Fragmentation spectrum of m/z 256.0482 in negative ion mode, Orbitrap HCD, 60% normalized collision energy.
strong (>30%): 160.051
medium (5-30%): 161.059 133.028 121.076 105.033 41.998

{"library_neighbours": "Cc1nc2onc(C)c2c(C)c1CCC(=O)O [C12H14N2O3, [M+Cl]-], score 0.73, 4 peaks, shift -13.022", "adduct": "[M-H]-", "formula": "C10H12ClN3O3", "fragments": "161.059 C8H7N3O-; 160.051 C8H6N3O-; 133.028 C6H3N3O-; 121.076 C7H9N2-; 41.998 CNO-", "smiles": "CC(C)c1ncc(Cl)c(C(=O)NCC(=O)O)n1"}
